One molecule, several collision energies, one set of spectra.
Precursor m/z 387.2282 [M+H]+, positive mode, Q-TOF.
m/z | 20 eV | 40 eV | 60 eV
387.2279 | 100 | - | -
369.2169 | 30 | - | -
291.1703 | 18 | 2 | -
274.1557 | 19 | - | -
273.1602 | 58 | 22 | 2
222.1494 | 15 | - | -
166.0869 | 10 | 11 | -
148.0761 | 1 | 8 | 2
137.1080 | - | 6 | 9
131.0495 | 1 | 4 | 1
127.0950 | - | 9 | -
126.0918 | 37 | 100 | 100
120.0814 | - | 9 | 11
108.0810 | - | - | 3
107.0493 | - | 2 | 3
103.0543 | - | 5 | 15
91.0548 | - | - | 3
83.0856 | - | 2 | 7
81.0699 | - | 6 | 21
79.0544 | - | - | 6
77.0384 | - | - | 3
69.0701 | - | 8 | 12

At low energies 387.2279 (C22H31N2O4+) dominates the spectrum; 126.0918 (C7H12NO+) does so at high energies.
formula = C22H30N2O4
name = 3-[(4-cyclopentaneamidocyclohexyl)formamido]-2-phenylpropanoic acid
smiles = O=C(NCC(C(=O)O)c1ccccc1)C1CCC(NC(=O)C2CCCC2)CC1
